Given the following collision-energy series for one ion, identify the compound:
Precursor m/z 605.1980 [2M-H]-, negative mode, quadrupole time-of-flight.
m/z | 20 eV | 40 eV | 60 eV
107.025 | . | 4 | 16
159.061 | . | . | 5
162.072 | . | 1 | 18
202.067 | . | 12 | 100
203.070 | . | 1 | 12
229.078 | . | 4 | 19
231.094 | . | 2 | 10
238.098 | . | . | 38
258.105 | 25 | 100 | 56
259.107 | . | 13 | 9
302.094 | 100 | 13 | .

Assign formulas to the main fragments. 302.094 C15H13FN3O3-, 258.105 C14H13FN3O-, 238.098 C14H12N3O-, 162.072 C10H9FN-, 107.025 C5H3N2O-. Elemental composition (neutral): C15H14FN3O3. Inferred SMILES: Cn1cc(C(=O)N2CCc3cc(F)c(C(=O)O)cc3C2)cn1. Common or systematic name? 6-fluoro-2-(1-methyl-1H-pyrazole-4-carbonyl)-1,2,3,4-tetrahydroisoquinoline-7-carboxylic acid.
